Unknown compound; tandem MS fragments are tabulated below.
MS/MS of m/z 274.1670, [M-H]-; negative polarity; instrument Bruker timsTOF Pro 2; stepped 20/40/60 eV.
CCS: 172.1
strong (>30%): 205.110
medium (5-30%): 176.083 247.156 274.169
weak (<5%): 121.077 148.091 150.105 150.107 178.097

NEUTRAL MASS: 275.1746
PRECURSOR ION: C14H20N5O-
FRAGMENTS: 247.156 C13H19N4O-, 205.110 C10H13N4O-, 176.083 C9H10N3O-
FORMULA: C14H21N5O
RDBE: 7
GROUPS: nitrile; urea; imidazole
SMILES: CC(C)(C#N)CNC(=O)NCC1CCc2nccn2C1
NAME: 3-(2-cyano-2,2-dimethylethyl)-1-({5H,6H,7H,8H-imidazo[1,2-a]pyridin-6-yl}methyl)urea
